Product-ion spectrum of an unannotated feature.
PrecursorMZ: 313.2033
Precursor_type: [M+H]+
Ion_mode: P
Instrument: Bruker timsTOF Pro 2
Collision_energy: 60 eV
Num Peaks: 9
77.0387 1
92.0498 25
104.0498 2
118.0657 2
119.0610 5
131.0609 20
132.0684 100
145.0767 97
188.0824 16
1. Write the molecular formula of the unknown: C18H24N4O
2. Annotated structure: O=C(NCCc1nc2ccccc2[nH]1)N(CC1CC1)CC1CC1
